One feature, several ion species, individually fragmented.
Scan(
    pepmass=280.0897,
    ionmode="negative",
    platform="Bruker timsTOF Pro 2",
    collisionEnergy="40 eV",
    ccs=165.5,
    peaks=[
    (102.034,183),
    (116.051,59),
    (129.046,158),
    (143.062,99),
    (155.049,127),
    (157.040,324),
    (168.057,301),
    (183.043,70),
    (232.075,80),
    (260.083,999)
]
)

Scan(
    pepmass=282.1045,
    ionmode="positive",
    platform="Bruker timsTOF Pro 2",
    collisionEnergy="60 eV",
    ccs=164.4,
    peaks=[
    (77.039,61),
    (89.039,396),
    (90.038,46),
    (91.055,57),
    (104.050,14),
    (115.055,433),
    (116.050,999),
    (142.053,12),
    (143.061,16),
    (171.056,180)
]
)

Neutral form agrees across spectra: 281.0970 from 280.0897 as [M-H]-, 281.0972 from 282.1045 as [M+H]+.
Composition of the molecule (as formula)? C16H12FN3O. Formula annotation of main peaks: from the [M-H]- precursor, 260.083 C16H10N3O-; 183.043 C10H5N3O-; 168.057 C10H6N3-; 143.062 C9H7N2-; 102.034 C7H4N-. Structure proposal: O=C(Nc1ccccc1F)c1cc(-c2ccccc2)[nH]n1. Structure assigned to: N-(2-fluorophenyl)-5-phenyl-1H-pyrazole-3-carboxamide.
